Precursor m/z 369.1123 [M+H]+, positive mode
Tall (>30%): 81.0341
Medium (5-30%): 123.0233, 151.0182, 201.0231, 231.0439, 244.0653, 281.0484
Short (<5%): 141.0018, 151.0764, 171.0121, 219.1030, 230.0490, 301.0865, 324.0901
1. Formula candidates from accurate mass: C13H22Cl2F4N2O (+1.3 ppm), C16H20N2O6S (+2.2 ppm), C10H21F4N4O2PS (-2.4 ppm), C11H21ClN6O4S (+4.5 ppm); 135 CHNOPSFCl formulas within 10 ppm
2. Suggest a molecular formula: C16H20N2O6S
3. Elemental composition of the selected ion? C16H21N2O6S+
4. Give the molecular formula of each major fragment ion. 301.0865 C12H17N2O5S+, 244.0653 C10H14NO4S+, 201.0231 C8H9O4S+, 81.0341 C5H5O+
5. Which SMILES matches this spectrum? COc1cccc(OC)c1S(=O)(=O)N(C)CC(=O)NCc1ccco1
6. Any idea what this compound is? N-[(furan-2-yl)methyl]-2-(N-methyl-2,6-dimethoxybenzenesulfonamido)acetamide
7. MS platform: Bruker timsTOF Pro 2
8. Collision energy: 20 eV
9. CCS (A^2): 182.3
